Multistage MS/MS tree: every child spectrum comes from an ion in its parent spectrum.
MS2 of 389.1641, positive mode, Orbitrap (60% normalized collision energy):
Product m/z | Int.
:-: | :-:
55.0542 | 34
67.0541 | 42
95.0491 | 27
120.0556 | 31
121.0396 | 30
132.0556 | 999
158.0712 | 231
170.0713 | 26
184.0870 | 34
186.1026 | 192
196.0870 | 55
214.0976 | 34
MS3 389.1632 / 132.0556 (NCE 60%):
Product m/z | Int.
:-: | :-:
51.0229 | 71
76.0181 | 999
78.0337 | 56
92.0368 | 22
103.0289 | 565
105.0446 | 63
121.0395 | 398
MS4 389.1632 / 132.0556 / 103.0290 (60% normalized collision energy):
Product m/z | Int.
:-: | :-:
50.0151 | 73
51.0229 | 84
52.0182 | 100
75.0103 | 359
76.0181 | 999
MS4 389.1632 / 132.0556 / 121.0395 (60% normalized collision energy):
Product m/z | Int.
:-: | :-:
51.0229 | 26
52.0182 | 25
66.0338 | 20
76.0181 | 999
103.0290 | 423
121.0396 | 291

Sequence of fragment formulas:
C19H25N4O3S+, minus C12H19NO3S gives C7H6N3+, minus CH3N gives C6H3N2+
Anyone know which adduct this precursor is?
[M+H]+
Suggest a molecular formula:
C19H24N4O3S
SMILES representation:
N#Cc1ccc(N2CCC(C(=O)N(C3CC3)C3CCS(=O)(=O)C3)CC2)nc1
